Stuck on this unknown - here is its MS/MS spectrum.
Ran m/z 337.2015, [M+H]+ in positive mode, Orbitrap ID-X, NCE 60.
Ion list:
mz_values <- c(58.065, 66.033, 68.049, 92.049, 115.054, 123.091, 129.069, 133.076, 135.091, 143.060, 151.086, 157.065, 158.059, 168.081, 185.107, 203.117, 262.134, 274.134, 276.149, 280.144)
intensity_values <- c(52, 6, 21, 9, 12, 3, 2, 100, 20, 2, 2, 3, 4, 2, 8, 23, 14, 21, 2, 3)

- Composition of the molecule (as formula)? C20H24N4O
- Top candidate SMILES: c1c(C)nc(C2CC2)nc1C(=O)Nc1cccc2c1CCN(CC)C2
